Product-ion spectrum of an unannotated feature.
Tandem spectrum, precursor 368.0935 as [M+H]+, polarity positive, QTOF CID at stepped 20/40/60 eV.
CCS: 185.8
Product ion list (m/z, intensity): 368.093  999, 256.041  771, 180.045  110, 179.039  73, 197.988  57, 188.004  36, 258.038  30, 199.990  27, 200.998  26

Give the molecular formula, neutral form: C17H19Cl2N3O2
Functional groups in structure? amide; benzene ring; pyrazole; aryl chloride
Resolved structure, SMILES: Cc1nn(-c2ccc(Cl)c(Cl)c2)c(NC(=O)C2CCOCC2)c1C
